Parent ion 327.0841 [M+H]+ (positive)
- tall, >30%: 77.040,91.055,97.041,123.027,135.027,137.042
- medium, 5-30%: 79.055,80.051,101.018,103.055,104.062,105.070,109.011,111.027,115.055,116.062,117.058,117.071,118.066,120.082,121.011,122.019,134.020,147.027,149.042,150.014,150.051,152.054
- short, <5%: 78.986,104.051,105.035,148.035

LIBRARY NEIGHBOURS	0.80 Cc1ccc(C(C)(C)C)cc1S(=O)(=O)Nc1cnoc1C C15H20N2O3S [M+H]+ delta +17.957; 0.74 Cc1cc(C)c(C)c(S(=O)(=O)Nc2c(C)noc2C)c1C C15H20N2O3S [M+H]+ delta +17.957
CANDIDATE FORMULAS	C13H23ClO3S2 (-2.7 ppm), C14H18N2O3S2 (+2.9 ppm), C14H11ClN8 (-8.3 ppm); 83 CHNOPSFCl formulas within 10 ppm
FORMULA	C14H18N2O3S2
SMILES	CC(C)c1ccc(SCc2nc(CS(C)(=O)=O)no2)cc1
INSTRUMENT	Bruker timsTOF Pro 2
COLLISION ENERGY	60 eV
